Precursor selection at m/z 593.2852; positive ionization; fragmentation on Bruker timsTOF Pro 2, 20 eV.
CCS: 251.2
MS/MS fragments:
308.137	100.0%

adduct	[2M+Na]+
formula	C16H19N3O2
fragments	308.137 C16H19N3NaO2+
